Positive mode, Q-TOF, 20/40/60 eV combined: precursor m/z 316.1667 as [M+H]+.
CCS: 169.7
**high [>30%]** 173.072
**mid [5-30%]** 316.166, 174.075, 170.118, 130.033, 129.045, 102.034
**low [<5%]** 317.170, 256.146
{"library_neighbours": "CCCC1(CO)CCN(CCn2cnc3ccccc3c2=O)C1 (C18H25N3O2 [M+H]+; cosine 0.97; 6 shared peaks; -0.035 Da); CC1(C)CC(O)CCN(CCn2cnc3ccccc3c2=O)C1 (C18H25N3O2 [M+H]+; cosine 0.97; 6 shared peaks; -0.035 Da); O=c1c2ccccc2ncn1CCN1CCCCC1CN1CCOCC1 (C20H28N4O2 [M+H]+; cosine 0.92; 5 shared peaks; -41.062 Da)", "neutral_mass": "315.1583", "formula": "C17H21N3O3", "rdbe": "9", "groups": "ester; methoxy; tertiary amine; benzene ring; piperidine; pyrimidine", "smiles": "COC(=O)C1CCCCN1CCn1cnc2ccccc2c1=O"}
